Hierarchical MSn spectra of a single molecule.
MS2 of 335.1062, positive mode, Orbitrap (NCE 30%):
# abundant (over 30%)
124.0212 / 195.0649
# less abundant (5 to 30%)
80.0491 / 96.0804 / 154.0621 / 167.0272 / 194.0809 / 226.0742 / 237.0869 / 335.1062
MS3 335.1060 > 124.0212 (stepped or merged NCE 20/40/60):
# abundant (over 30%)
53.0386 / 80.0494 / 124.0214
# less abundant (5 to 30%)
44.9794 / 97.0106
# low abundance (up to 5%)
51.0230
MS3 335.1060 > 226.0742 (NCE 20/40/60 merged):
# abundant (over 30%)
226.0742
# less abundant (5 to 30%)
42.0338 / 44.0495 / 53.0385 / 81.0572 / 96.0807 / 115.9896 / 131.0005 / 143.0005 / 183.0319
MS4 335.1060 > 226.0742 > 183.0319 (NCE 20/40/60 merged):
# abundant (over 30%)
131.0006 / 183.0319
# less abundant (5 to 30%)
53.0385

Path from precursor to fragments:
C16H19N2O4S+ -(C10H13NO4)-> C6H6NS+
ADDUCT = [M+H]+
FORMULA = C16H18N2O4S
SMILES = COc1cc(C(=O)NN=Cc2ccsc2C)cc(OC)c1OC
